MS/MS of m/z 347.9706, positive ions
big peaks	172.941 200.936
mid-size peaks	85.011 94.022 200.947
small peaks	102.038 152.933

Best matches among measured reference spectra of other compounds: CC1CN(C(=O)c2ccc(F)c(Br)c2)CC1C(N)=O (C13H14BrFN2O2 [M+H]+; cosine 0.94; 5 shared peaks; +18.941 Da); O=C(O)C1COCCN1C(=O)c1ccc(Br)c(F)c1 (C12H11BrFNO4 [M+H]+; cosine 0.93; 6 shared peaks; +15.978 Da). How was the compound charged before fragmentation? [M+H]+. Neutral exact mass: 346.9627. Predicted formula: C12H11BrFNO3S. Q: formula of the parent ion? C12H12BrFNO3S+. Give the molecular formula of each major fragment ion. 172.941 C6H3BrF+, 152.933 C6H2Br+, 94.022 C6H3F+. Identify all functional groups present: carboxylic acid, amide, thioether, benzene ring, aryl fluoride, aryl bromide. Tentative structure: O=C(NC1(C(=O)O)CCSC1)c1ccc(Br)c(F)c1. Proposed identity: 3-(4-bromo-3-fluorobenzamido)thiolane-3-carboxylic acid. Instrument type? Bruker timsTOF Pro 2. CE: 60 eV. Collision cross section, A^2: 164.2.
